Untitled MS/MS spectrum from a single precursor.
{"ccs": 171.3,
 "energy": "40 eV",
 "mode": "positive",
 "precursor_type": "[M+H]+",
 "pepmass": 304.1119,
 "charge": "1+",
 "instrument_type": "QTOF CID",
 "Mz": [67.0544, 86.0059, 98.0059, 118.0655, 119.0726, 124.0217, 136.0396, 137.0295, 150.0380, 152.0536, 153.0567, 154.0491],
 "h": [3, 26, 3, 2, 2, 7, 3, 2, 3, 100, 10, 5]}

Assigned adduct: [M+H]+. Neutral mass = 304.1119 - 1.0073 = 303.1046 Da.
Searched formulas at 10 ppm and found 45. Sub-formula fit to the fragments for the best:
C8H17N9S2 -0.7 ppm, 91%
C15H17N3O2S +1.6 ppm, 97%
C12H18FN3O3S -2.2 ppm, 97%
C8H14FN9OS +6.7 ppm, 97%
Rather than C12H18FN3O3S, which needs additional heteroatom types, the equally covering C15H17N3O2S is selected (+1.6 ppm, RDBE 9).
Explained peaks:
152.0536 C8H10NS+, loss of C7H8N2O2
136.0396 C7H6NO2+, loss of C8H12N2S
124.0217 C6H6NS+, loss of C9H12N2O2
86.0059 C3H4NS+, loss of C12H14N2O2
67.0544 C5H7+, loss of C10H11N3O2S
Substructure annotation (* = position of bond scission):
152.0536 *C1(c2nccs2)CCCC1
136.0396 *C(=O)c1cc(C2CC2)on1
86.0059 *c1nccs1
67.0544 *C1(*)CCCC1
Formula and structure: C15H17N3O2S; O=C(NC1(c2nccs2)CCCC1)c1cc(C2CC2)on1
